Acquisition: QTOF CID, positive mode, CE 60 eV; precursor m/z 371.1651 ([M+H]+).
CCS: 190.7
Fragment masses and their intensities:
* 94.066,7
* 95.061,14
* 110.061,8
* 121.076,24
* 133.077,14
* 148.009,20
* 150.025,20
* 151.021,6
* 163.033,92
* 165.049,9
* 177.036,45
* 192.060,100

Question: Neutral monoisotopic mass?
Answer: 370.1576
Question: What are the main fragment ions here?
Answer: 192.060 C9H10N3S+, 165.049 C8H9N2S+, 163.033 C8H7N2S+, 150.025 C7H6N2S+, 148.009 C7H4N2S+, 133.077 C8H9N2+, 121.076 C7H9N2+, 95.061 C5H7N2+
Question: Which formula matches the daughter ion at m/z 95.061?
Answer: C5H7N2+
Question: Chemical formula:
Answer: C18H22N6OS
Question: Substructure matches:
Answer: lactam; thiophene; pyrazole; pyrimidine
Question: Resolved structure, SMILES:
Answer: CCc1cc2c(NCC3CC(=O)N(C)C3c3cnn(C)c3)ncnc2s1
